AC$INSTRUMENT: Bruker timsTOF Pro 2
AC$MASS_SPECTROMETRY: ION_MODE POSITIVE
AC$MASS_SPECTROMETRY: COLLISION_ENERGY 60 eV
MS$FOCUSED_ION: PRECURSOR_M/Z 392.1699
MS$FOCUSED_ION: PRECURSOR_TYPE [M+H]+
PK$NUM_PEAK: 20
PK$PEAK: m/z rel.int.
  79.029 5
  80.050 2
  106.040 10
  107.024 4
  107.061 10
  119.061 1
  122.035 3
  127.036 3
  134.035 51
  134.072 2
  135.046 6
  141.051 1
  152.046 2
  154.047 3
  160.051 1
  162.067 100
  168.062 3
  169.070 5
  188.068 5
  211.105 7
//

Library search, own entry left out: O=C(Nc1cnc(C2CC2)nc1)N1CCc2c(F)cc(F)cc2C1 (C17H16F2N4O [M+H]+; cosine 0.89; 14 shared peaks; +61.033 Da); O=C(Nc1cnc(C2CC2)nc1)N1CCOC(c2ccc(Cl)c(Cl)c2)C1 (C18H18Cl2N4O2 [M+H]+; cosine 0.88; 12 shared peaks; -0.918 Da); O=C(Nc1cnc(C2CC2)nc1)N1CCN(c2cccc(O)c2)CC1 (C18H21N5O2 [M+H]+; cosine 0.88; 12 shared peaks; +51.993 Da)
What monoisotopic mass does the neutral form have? 391.1620
Formula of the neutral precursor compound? C19H20F3N5O
Which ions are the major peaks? 211.105 C11H13F2N2+; 188.068 C9H9F3N+; 162.067 C8H8N3O+; 134.035 C6H4N3O+; 107.061 C6H7N2+; 107.024 C5H3N2O+; 106.040 C5H4N3+; 79.029 C4H3N2+
Translate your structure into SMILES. O=C(Nc1cnc(C2CC2)nc1)N1CCN(c2ccc(C(F)(F)F)cc2)CC1
